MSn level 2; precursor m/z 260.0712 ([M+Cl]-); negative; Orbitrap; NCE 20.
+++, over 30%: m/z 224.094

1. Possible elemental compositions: C9H20FNS2 (-1.4 ppm), C12H11N5 (+1.6 ppm), C8H16FNO5 (+2.4 ppm), C9H12FN5O (-3.5 ppm)
2. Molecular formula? C12H11N5
3. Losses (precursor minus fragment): ClH (hydrogen chloride) to 224.094
4. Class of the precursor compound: Organoheterocyclic compounds > Imidazopyrimidines > Purines and purine derivatives
5. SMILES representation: c1ccc(CNc2ncnc3nc[nH]c23)cc1
6. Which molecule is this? 6-Benzylaminopurine
